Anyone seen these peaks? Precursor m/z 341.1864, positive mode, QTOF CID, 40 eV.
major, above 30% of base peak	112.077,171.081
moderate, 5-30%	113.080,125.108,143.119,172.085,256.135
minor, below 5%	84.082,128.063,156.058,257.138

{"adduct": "[M+H]+", "neutral_mass": "340.1787", "precursor_ion": "C20H25N2O3+", "formula": "C20H24N2O3", "rdbe": "10", "smiles": "COc1ccc2cccc(CC(=O)N(C)CCN3CCCC3=O)c2c1", "name": "2-(7-methoxynaphthalen-1-yl)-N-methyl-N-[2-(2-oxopyrrolidin-1-yl)ethyl]acetamide"}
